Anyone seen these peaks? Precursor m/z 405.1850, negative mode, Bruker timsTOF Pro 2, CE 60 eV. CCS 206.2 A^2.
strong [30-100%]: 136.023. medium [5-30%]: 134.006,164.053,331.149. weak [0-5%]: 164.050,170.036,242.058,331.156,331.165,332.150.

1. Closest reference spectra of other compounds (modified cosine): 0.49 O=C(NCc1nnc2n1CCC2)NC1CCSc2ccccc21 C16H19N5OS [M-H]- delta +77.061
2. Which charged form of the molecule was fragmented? [M+HCOO]-
3. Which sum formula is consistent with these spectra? C20H28N2O2S
4. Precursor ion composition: C21H29N2O4S-
5. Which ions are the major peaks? 331.149 C18H23N2O2S-; 164.053 C9H10NS-; 136.023 C7H6NS-; 134.006 C7H4NS-
6. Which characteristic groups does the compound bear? amide, thioether, benzene ring, piperidine
7. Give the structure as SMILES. CC(C)(C)C(=O)N1CCC(C(=O)NC2CCSc3ccccc32)CC1
